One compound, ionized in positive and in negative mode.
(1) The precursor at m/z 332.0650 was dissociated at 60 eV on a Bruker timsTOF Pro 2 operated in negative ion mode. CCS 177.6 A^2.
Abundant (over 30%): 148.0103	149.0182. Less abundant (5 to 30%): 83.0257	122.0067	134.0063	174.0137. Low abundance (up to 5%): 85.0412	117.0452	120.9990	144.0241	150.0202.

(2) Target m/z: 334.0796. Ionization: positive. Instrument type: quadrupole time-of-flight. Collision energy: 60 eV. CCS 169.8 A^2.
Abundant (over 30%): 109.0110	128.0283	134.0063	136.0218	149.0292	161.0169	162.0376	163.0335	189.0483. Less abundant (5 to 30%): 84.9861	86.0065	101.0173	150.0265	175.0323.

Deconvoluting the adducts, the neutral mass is 333.0723 from 332.0650 as [M-H]-, 333.0723 from 334.0796 as [M+H]+.
Empirical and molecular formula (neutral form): C14H15N5OS2. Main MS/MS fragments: from the [M+H]+ precursor, 189.0483 C10H9N2S+; 163.0335 C8H7N2S+; 162.0376 C9H8NS+; 136.0218 C7H6NS+; 128.0283 C4H6N3S+. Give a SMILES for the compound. c1ccc2sc(NCC3CN(c4nncs4)CCO3)nc2c1.
